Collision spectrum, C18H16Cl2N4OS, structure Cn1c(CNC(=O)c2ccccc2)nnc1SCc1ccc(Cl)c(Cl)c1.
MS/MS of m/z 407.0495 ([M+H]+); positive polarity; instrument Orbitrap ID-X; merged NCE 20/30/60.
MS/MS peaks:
>30%: 105.033 [C7H5O+] 158.976 [C7H5Cl2+] 407.049 [C18H17Cl2N4OS+]
5-30%: 95.049 285.997 [C11H10Cl2N3S+]
<5%: 77.038 [C6H5+] 53.038
